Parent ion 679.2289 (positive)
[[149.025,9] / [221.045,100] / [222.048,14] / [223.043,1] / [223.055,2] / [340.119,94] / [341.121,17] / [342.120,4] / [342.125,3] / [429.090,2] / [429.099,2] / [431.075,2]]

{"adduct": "[2M+H]+", "formula": "C19H17NO5", "fragments": "340.119 C19H18NO5+, 221.045 C11H9O5+, 149.025 C8H5O3+", "smiles": "CC(OC(=O)c1ccc2c(c1)OCO2)C(=O)N1CCc2ccccc21", "instrument": "Bruker timsTOF Pro 2", "collision_energy": "20 eV", "ccs": "242.3"}
